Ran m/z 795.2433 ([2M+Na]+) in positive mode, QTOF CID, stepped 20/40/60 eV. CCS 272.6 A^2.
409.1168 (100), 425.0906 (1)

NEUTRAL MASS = 386.1267
FORMULA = C23H18N2O4
PRECURSOR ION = C46H36N4NaO8+
